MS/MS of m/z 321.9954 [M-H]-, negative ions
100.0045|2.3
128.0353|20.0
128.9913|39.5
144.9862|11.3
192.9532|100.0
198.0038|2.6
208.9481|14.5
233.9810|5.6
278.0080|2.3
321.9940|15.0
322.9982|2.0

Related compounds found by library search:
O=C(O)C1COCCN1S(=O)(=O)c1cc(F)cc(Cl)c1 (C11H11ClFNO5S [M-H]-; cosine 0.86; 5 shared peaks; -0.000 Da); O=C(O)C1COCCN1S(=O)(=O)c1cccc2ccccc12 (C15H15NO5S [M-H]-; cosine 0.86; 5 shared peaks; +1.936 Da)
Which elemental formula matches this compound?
C11H11ClFNO5S
Substructures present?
carboxylic acid; sulfonamide; benzene ring; morpholine; aryl fluoride; aryl chloride
Resolved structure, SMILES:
O=C(O)C1COCCN1S(=O)(=O)c1ccc(F)cc1Cl
Instrument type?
Bruker timsTOF Pro 2
Energy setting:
20/40/60 eV combined
Collision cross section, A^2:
162.5
